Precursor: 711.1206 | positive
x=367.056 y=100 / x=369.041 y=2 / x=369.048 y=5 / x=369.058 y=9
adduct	[2M+Na]+
formula	C14H17FN2O3S2
precursor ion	C28H34F2N4NaO6S4+
instrument	Bruker timsTOF Pro 2
collision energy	40 eV
ccs	257.6
